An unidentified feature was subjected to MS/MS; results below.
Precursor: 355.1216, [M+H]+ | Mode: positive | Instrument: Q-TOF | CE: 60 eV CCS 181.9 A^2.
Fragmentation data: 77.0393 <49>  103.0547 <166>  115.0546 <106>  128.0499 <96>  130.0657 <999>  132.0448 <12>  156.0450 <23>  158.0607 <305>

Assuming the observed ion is [M+H]+, M is 355.1216 - 1.0073 = 354.1143 Da.
A 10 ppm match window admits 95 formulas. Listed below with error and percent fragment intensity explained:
C15H16F2N4O4 +1.0 ppm, 100%
C18H18N4O2S -2.0 ppm, 100%
C20H19ClN2O2 +2.3 ppm, 100%
Fragments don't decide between C20H19ClN2O2 and C15H16F2N4O4 here. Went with C20H19ClN2O2 (+2.3 ppm, RDBE 12).
How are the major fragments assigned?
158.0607 C10H8NO+, loss of C10H12ClNO
130.0657 C9H8N+, loss of C11H12ClNO2
128.0499 C9H6N+, loss of C11H14ClNO2
115.0546 C9H7+, loss of C11H13ClN2O2
103.0547 C8H7+, loss of C12H13ClN2O2
77.0393 C6H5+, loss of C14H15ClN2O2; phenyl
Fragment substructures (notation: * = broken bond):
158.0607 *Cc1cc2ccccc2[nH]c1=O
77.0393 *c1ccccc1*
The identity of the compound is c1ccc(C2CN(Cc3cc4ccccc4[nH]c3=O)CCO2)c(Cl)c1, formula C20H19ClN2O2.
